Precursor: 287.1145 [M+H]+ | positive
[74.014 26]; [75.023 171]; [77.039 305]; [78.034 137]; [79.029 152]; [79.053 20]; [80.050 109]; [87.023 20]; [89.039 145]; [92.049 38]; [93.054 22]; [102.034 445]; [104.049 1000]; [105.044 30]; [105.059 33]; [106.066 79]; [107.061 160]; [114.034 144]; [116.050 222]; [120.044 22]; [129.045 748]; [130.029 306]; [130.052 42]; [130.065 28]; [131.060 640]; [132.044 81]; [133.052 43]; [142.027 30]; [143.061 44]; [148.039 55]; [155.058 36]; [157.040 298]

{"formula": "C14H14N4O3", "diagnostic_ions": "77.039 = phenyl", "groups": "carboxylic acid, amide, benzene ring", "smiles": "C=CCCC(=O)Nc1ccc(-n2cc(C(=O)O)nn2)cc1", "name": "1-[4-(pent-4-enamido)phenyl]-1H-1,2,3-triazole-4-carboxylic acid", "instrument": "Bruker timsTOF Pro 2", "collision_energy": "60 eV", "ccs": "175.4"}
